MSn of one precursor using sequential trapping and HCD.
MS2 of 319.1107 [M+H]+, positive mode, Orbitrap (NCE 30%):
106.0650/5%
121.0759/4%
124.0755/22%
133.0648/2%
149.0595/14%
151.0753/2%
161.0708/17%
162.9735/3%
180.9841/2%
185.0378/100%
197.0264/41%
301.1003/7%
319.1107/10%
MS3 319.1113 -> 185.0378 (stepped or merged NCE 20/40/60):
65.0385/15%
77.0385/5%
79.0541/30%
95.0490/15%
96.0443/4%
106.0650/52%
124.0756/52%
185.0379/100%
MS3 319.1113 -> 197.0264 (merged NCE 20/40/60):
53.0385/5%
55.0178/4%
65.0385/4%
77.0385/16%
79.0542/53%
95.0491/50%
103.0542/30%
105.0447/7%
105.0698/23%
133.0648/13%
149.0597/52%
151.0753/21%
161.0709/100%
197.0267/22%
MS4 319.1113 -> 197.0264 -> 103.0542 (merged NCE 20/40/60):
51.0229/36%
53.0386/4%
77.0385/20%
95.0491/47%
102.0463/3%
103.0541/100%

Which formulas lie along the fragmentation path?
C16H19N2O3S+ -(C9H10O)-> C7H9N2O2S+
C16H19N2O3S+ -(C7H10N2)-> C9H9O3S+ -(CH2O3S)-> C8H7+
{"formula": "C16H18N2O3S", "smiles": "Cc1cccnc1CNS(=O)(=O)c1ccc2c(c1)CC(C)O2"}
